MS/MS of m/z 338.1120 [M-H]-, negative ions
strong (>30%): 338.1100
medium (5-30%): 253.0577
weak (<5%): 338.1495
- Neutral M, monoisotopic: 339.1195
- Which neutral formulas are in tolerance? C16H16F3N3O2 (-0.5 ppm), C15H27Cl2NOS (+0.7 ppm), C8H20F3N5O4S (+1.4 ppm), C11H17ClF3N7 (+2.0 ppm), C9H13F4N9O (+4.0 ppm); 32 CHNOPSFCl formulas within 5 ppm
- Predicted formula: C16H16F3N3O2
- Calculated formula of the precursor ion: C16H15F3N3O2-
- Which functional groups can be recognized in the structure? amide, primary amine, benzene ring, pyridine, trifluoromethyl
- Give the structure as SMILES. c1cc(Oc2ccc(C(F)(F)F)cc2)ncc1NC(=O)CC(C)N
- Instrument: Orbitrap ID-X
- CE: NCE 20%
